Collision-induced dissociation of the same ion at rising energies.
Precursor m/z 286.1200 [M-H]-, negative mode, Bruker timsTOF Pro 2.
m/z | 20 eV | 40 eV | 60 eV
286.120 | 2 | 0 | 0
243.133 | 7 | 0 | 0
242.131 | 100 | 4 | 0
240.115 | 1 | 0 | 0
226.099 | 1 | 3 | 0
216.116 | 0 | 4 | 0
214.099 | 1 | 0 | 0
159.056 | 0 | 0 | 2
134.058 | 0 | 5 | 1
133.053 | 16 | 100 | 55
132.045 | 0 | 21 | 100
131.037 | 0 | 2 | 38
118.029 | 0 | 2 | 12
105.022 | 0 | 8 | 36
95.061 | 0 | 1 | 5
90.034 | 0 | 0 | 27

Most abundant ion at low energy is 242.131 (C14H16N3O-); at high energy it is 132.045 (C8H6NO-).
Q: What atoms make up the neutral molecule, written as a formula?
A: C15H17N3O3
Q: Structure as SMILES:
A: Cc1cc(CN2CCOc3c(C(=O)O)cccc32)n(C)n1
